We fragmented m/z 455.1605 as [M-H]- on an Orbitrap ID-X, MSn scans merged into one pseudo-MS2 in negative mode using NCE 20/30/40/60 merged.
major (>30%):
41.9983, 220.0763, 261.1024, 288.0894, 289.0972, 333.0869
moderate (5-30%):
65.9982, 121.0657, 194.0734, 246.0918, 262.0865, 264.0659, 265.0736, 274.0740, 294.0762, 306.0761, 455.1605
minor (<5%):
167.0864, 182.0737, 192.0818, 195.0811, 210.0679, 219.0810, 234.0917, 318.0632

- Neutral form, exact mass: 456.1685
- What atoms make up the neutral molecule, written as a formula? C27H24N2O5
- The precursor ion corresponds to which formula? C27H23N2O5-
- Which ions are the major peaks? 333.0869 C19H13N2O4-, 289.0972 C18H13N2O2-, 261.1024 C17H13N2O-
- SMILES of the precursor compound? Cc1noc(-c2ccc(-c3ccc(CC(=O)O)cc3)cc2)c1NC(=O)OC(C)c1ccccc1
